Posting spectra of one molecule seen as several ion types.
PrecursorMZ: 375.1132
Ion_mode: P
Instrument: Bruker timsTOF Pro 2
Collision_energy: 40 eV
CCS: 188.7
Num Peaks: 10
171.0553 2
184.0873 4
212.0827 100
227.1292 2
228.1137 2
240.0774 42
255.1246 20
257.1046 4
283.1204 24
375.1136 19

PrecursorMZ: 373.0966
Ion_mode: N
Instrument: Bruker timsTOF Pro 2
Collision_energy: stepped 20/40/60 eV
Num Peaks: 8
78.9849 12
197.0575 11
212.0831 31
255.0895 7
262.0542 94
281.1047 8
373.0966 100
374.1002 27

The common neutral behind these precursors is 374.1059 from 375.1132 as [M+H]+; 374.1039 from 373.0966 as [M-H]-.
Which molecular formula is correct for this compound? C17H18N4O4S. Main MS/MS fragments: from the [M-H]- precursor, 281.1047 C15H13N4O2-; 255.0895 C13H11N4O2-; 212.0831 C12H10N3O-; 78.9849 CH3O2S-. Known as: N-(1,1-dioxo-1lambda6-thiolan-3-yl)-6-(furan-2-yl)-1,3-dimethyl-1H-pyrazolo[3,4-b]pyridine-4-carboxamide. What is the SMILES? C(=O)(NC1CCS(=O)(=O)C1)c1cc(-c2ccco2)nc2c1c(C)nn2C.
